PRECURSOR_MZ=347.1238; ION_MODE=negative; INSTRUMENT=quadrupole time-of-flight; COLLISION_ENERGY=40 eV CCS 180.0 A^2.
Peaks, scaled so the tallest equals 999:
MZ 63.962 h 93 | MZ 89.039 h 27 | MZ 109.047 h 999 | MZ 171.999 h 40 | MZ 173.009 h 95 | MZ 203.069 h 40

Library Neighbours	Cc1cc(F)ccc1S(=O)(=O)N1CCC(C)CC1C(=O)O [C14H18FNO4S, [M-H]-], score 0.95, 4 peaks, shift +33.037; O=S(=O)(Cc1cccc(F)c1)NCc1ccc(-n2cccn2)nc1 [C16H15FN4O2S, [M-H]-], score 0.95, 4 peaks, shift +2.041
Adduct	[M-H]-
Neutral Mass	348.1308
Candidate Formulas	C18H21FN2O2S (+0.9 ppm), C8H19F3N8O2S (+2.0 ppm), C13H16N8O4 (+4.7 ppm); 83 CHNOPSFCl formulas within 10 ppm
Formula	C18H21FN2O2S
Smiles	O=S(=O)(Cc1cccc(F)c1)NCc1ccccc1N1CCCC1
